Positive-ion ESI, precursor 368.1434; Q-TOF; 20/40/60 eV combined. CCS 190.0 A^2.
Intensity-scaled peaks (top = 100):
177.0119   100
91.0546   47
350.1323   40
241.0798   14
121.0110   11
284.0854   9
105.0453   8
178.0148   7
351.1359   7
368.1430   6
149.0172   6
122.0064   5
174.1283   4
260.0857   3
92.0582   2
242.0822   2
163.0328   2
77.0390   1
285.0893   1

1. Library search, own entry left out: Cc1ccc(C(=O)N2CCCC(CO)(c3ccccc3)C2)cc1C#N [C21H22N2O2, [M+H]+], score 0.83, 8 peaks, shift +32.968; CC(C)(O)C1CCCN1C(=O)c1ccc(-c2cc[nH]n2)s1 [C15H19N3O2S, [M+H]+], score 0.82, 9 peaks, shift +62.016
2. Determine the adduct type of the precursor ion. [M+H]+
3. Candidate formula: C20H21N3O2S
4. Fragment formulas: 350.1323 C20H20N3OS+; 177.0119 C8H5N2OS+; 91.0546 C7H7+
5. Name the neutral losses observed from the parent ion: H2O (water) to 350.1323
6. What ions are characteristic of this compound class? 91.0546 = benzyl/tropylium
7. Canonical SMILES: O=C(c1ccc(-c2cc[nH]n2)s1)N(Cc1ccccc1)CC1(CO)CC1
